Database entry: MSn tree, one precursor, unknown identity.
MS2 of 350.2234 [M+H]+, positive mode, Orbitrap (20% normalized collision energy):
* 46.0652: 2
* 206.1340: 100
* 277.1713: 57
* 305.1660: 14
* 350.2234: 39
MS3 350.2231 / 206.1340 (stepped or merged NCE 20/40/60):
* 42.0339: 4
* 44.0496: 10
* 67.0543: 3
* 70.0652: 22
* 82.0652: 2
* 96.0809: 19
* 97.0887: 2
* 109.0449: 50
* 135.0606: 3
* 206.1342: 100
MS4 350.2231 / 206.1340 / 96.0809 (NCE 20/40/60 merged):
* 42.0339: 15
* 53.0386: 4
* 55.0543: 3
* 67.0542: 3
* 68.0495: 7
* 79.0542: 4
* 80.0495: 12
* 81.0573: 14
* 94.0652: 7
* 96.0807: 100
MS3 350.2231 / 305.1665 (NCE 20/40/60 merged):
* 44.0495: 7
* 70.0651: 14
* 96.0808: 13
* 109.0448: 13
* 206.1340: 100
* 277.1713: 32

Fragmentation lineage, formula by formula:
C19H29FN3O2+, minus C6H12N2O2 gives C13H17FN+, minus C7H7F gives C6H10N+
C19H29FN3O2+, minus C2H7N gives C17H22FN2O2+
What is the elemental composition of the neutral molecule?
C19H28FN3O2
Output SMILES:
Fc1cccc(CC2CCN(CC(=O)NC(C)C(=O)N(C)C)CC2)c1
